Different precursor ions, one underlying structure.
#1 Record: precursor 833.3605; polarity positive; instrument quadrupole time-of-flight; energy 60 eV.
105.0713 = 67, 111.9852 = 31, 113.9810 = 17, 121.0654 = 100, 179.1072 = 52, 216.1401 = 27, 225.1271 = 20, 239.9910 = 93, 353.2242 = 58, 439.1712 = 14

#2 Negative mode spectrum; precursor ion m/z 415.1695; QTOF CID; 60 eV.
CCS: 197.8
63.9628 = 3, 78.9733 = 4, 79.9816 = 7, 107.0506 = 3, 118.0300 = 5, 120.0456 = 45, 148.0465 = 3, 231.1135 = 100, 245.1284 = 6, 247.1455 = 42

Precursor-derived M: 416.1766 from 833.3605 as [2M+H]+; 416.1768 from 415.1695 as [M-H]-.
FORMULA: C22H28N2O4S
FRAGMENTS: from the [2M+H]+ precursor, 121.0654 C8H9O+; 105.0713 C8H9+
SMILES: COc1ccc(CNC(=O)C2CCN(S(=O)(=O)Cc3ccccc3C)CC2)cc1
